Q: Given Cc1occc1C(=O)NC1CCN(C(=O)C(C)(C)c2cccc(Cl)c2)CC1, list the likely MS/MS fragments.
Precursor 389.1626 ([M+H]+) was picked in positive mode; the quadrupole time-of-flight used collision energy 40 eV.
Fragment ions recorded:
Dominant [> 30 %] at m/z 153.047 [C9H10Cl+] 125.016 [C7H6Cl+].
Intermediate [5–30 %] at m/z 109.029 [C6H5O2+].
Minor [≤ 5 %] at m/z 209.129 [C11H17N2O2+] 84.081 [C5H10N+].
Collision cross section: 188.2
